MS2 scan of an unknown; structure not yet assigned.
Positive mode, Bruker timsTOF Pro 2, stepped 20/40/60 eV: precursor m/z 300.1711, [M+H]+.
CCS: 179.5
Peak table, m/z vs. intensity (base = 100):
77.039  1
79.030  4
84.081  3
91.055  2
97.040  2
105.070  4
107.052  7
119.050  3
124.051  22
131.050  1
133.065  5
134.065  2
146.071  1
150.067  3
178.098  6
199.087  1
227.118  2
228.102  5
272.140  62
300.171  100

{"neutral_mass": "299.1634", "formula": "C17H21N3O2", "rdbe": "9", "name": "4-[1-(6-ethoxypyrimidin-4-yl)piperidin-4-yl]phenol", "smiles": "CCOc1cc(N2CCC(c3ccc(O)cc3)CC2)ncn1"}
